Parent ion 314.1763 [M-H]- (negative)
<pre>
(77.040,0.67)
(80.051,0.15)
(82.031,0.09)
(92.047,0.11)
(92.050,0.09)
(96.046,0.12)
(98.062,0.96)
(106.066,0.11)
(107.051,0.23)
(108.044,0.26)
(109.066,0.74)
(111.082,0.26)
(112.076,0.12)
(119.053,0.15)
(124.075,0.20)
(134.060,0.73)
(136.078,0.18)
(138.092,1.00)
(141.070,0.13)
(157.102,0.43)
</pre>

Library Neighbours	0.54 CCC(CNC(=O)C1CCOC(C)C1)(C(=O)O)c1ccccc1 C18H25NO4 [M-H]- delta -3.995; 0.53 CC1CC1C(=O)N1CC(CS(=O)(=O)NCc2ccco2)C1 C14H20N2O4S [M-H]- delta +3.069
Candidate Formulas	C19H25NO3 (+0.4 ppm), C16H26FNO4 (-3.2 ppm), C13H26N5O2P (+3.7 ppm), C12H22FN7O2 (+5.3 ppm), C15H21N7O (+8.9 ppm); 18 CHNOPSFCl formulas within 10 ppm
Formula	C19H25NO3
Smiles	O=C(O)CC(c1ccccc1)C1CCN(C(=O)C2CCC2)CC1
Instrument	Bruker timsTOF Pro 2
Collision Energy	60 eV
Ccs	187.4
